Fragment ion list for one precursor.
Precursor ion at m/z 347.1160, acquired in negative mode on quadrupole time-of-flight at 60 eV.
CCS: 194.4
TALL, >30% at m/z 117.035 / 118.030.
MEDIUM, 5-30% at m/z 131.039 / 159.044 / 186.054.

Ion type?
[M-H]-
Neutral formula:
C19H16N4O3
Tentative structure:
COc1ccc(-c2nc(CNC(=O)c3cc4ccccc4o3)n[nH]2)cc1
